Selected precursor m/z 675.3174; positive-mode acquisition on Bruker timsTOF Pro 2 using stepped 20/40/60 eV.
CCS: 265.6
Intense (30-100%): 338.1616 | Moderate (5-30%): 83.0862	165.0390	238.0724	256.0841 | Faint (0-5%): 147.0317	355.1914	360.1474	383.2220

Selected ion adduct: [2M+H]+. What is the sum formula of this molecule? C18H19N5O2. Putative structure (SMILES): O=C(Nc1ccc(OC2CCCCC2)cc1)c1nc2ncccn2n1.
